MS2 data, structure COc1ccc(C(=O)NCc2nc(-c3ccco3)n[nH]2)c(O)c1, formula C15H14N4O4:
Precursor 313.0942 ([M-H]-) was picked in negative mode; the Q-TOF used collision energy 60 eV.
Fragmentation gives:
- BIG PEAKS, > 30 %: 105.0213 108.0208 121.0290 133.0168 151.0273
- MID-SIZE PEAKS, 5–30 %: 147.0444 148.0402
CCS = 186.7
